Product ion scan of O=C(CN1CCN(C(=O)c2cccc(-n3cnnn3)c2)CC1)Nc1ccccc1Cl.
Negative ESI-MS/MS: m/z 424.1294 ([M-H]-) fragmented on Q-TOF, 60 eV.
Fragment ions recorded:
strong (>30%): 116.0378 117.0458 172.0516 186.0673 229.1094 241.1095
medium (5-30%): 126.0108 130.0536 198.0672 200.0827 212.0827 227.0930
CCS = 195.5
